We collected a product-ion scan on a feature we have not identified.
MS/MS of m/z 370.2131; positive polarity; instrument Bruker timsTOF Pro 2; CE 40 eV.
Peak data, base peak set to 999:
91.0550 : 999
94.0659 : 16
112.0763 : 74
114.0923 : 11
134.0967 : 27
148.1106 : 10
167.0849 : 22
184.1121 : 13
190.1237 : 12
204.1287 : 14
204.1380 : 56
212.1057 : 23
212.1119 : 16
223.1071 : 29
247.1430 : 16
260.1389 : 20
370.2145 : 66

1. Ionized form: [M+H]+
2. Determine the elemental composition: C21H27N3O3
3. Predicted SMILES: O=C(NCC1CN(Cc2ccccc2)CCCO1)c1onc2c1CCCC2
